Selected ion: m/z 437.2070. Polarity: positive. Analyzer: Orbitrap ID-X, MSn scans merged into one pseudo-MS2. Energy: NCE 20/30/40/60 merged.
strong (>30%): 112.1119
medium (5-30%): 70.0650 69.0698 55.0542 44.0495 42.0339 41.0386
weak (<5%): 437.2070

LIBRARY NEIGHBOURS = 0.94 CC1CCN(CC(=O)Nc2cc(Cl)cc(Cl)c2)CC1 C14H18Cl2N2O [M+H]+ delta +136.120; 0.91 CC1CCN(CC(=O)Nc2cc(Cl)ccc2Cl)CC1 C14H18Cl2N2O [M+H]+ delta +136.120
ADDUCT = [M+H]+
CANDIDATE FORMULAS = C25H28N2O5 (-0.2 ppm), C24H34FO2PS (-0.9 ppm), C31H26F2 (-1.2 ppm), C19H29N6O4P (+2.1 ppm), C19H33ClN2O7 (+4.8 ppm); 77 CHNOPSFCl formulas within 5 ppm
FORMULA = C25H28N2O5
SMILES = COc1ccc(-c2c(NC(=O)CN3CCC(C)CC3)oc3ccccc3c2=O)cc1OC
